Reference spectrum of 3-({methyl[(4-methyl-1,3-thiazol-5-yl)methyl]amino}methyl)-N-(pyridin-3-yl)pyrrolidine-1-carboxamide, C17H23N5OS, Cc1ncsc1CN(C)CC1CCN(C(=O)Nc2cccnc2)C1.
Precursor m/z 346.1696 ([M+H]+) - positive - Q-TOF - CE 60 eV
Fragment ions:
78.034|4.7 <C5H4N+>
84.081|3.3 <C5H10N+>
85.011|19.2
93.045|2.5 <C5H5N2+>
94.029|3.4 <C5H4NO+>
112.022|97.2 <C5H6NS+>
121.040|100.0 <C6H5N2O+>
CCS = 179.0
